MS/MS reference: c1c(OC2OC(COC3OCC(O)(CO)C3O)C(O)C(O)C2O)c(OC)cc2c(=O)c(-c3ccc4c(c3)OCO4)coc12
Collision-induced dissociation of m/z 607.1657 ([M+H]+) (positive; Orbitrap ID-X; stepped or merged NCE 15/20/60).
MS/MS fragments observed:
> 240.042 / 3.2
> 255.065 / 10.9
> 257.081 / 2.9
> 268.037 / 5.8
> 283.061 / 15.0
> 298.048 / 8.5
> 313.071 / 100.0
> 475.124 / 2.5
